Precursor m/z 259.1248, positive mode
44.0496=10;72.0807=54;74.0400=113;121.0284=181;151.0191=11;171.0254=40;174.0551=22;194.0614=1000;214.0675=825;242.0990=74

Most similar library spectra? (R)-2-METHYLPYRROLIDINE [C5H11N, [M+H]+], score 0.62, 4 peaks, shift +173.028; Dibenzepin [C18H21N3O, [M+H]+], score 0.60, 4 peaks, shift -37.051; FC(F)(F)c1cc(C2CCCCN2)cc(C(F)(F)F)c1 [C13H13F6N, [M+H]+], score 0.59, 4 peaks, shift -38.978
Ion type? [M+H]+
Which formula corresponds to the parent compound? C12H16F2N2O2
Fragmentation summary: 242.0990 C12H14F2NO2+; 214.0675 C10H10F2NO2+; 194.0614 C10H9FNO2+; 171.0254 C8H5F2O2+; 121.0284 C7H5O2+; 72.0807 C4H10N+
What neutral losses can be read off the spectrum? H3N (ammonia) to 242.0990, C2H7N (dimethylamine or ethylamine) to 214.0675
Which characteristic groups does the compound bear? amide, secondary amine, benzene ring
Candidate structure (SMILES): CCNCCNC(=O)c1ccccc1OC(F)F
Which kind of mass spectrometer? Orbitrap ID-X
CE: NCE 30%
